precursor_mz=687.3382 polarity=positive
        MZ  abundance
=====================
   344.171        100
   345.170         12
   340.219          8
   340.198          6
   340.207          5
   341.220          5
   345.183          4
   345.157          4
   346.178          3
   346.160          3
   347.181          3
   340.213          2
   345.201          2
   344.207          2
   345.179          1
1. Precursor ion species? [2M+H]+
2. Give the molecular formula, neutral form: C17H21N5O3
3. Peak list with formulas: 344.171 C17H22N5O3+
4. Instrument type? Bruker timsTOF Pro 2
5. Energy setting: 20 eV
6. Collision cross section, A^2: 250.1
